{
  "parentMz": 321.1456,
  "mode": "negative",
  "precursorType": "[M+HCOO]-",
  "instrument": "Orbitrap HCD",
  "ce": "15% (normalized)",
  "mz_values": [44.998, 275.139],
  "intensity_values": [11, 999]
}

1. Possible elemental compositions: C15H20N2O3 (0.0 ppm), C8H20N8OS (-2.5 ppm), C9H21N6O2P (+3.8 ppm), C12H21FN2O4 (-4.1 ppm); 7 CHNOPSFCl formulas within 5 ppm
2. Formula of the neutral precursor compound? C15H20N2O3
3. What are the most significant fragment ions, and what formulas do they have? 275.139 C15H19N2O3-
4. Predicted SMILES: C1CCN(C(=O)c2ccc(C)c(O)c2)C(C(=O)NC)C1
